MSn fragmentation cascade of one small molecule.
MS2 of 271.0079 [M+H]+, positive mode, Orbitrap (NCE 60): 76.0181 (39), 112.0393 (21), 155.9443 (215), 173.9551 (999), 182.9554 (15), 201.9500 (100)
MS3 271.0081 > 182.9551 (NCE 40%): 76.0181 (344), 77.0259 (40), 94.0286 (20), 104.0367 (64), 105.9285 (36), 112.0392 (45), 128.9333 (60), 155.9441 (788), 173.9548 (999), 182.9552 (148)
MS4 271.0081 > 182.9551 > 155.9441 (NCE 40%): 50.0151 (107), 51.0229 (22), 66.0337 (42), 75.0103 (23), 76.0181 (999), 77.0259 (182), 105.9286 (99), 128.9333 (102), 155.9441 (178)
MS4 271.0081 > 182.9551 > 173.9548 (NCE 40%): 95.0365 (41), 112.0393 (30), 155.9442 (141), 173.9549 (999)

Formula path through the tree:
C10H12BrN2O2+ -(C4H8O2)-> C6H4BrN2+ -(CHN)-> C5H3BrN+
FORMULA	C10H11BrN2O2
SMILES	O=C(c1ccc(Br)cn1)N1CC(CO)C1
